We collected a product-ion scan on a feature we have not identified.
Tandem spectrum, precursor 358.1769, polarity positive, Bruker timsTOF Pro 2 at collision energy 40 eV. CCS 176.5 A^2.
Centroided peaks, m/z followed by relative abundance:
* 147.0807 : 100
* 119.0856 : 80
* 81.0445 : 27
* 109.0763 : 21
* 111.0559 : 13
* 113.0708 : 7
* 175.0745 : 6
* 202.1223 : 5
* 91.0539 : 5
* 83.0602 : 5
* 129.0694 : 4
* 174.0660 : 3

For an [M+H]+ ion, the uncharged species has mass 358.1769 - 1.0073 = 357.1696 Da.
The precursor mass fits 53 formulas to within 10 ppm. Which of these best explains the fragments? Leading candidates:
C12H23N9O2S +0.2 ppm, 100%
C19H23N3O4 +2.1 ppm, 100%
C17H20FN7O -4.8 ppm, 100%
C13H24N7O3P +5.0 ppm, 100%
C12H20FN9O3 +6.5 ppm, 100%
Rather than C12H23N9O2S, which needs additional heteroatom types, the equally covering C19H23N3O4 is selected (+2.1 ppm, RDBE 10).
Candidate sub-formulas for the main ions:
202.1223 C13H16NO+, loss of C6H8N2O3
175.0745 C11H11O2+, loss of C8H13N3O2
147.0807 C10H11O+, loss of C9H13N3O3
119.0856 C9H11+, loss of C10H13N3O4
113.0708 C5H9N2O+, loss of C14H15NO3
111.0559 C5H7N2O+, loss of C14H17NO3
109.0763 C6H9N2+, loss of C13H15NO4
91.0539 C7H7+, loss of C12H17N3O4; benzyl/tropylium
81.0445 C4H5N2+, loss of C15H19NO4
Fragments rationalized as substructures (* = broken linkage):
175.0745 *C(=O)C1Cc2cc(C)c(C)cc2O1
147.0807 *C1Cc2cc(C)c(C)cc2O1
119.0856 *Cc1cc(C)c(C)cc1*
113.0708 *Cc1nc(CC)no1
Name: 5-({[1-(5,6-dimethyl-2,3-dihydro-1-benzofuran-2-carbonyl)azetidin-3-yl]oxy}methyl)-3-ethyl-1,2,4-oxadiazole; Formula: C19H23N3O4; SMILES: C1(OCc2nc(CC)no2)CN(C(=O)C2Cc3cc(C)c(C)cc3O2)C1
